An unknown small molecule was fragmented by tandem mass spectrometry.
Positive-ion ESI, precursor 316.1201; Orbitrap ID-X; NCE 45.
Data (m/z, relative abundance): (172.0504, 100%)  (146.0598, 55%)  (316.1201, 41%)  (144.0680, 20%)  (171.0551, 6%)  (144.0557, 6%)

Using [M+H]+, the arithmetic 316.1201 - 1.0073 gives 315.1128 Da for M.
For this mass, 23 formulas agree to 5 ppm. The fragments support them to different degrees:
C15H14FN5O2 -1.0 ppm, 100%
C10H15ClFN9 +1.7 ppm, 100%
C18H13N5O +2.6 ppm, 100%
Tie-break: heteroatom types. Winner C18H13N5O (+2.6 ppm, RDBE 15); runner-up C15H14FN5O2 needs more element kinds.
Peak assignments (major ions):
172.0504 C9H6N3O+, loss of C9H8N2
171.0551 C10H7N2O+, loss of C8H7N3
144.0680 C9H8N2+, loss of C9H6N3O
144.0557 C8H6N3+, loss of C10H8N2O
Structural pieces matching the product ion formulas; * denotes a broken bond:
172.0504 *C(=O)c1ccc(-n2cccn2)nc1
171.0551 *C(=O)Nc1cccc2ncccc12
144.0680 *Nc1cccc2ncccc12
144.0557 *c1ccc(-n2cccn2)nc1
The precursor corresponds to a C18H13N5O species with structure O=C(Nc1cccc2ncccc12)c1ccc(-n2cccn2)nc1.
